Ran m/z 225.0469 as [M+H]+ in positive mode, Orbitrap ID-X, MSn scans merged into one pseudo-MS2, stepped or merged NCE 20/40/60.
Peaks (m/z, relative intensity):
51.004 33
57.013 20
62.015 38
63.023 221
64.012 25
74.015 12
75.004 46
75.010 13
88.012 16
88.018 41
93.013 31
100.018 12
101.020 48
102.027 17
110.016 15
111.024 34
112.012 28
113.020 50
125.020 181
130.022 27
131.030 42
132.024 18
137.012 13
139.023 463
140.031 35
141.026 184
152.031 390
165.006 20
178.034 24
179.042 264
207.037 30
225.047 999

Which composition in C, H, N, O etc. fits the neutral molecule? C10H6F2N2O2. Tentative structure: c1(C(=O)O)ccn(-c2c(F)cccc2F)n1. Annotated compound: 1-(2,6-difluorophenyl)-1H-pyrazole-3-carboxylic acid.
